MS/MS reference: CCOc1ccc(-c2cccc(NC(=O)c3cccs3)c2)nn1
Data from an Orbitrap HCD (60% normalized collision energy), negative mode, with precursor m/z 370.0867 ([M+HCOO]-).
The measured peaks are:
41.9980/5% 44.9977/3% 56.9799/2% 61.9878/6% 82.9955/100% 212.0456/6%
